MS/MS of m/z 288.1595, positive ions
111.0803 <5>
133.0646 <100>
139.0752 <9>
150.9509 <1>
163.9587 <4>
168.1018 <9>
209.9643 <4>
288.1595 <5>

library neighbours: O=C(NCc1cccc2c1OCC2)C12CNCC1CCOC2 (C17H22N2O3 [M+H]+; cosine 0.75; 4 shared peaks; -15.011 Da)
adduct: [M+H]+
formula: C17H21NO3
fragments: 168.1018 C9H14NO2+, 139.0752 C8H11O2+, 133.0646 C9H9O+, 111.0803 C7H11O+
smiles: O=C(NCc1cccc2c1OCC2)C12CCCC1OCC2
instrument: Orbitrap ID-X
collision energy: NCE 20
